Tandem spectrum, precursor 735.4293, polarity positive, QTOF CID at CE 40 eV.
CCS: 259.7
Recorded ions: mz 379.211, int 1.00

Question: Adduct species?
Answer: [2M+Na]+
Question: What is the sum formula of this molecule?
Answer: C20H28N4O2
Question: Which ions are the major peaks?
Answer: 379.211 C20H28N4NaO2+
